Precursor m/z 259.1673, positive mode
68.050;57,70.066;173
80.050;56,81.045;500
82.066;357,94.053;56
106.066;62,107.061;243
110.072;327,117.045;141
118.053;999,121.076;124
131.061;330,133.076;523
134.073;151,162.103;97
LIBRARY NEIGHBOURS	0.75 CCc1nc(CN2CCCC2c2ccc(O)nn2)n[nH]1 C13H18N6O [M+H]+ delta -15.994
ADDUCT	[M+H]+
CANDIDATE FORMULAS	C12H22F4O (-2.5 ppm), C13H18N6 (+2.8 ppm), C7H20F2N6O2 (-6.0 ppm), C12H22N2O4 (+8.0 ppm); 8 CHNOPSFCl formulas within 10 ppm
FORMULA	C13H18N6
SMILES	CCc1nc(CN2CCCC2c2ncccn2)n[nH]1
INSTRUMENT	Bruker timsTOF Pro 2
COLLISION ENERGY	60 eV
CCS	159.7
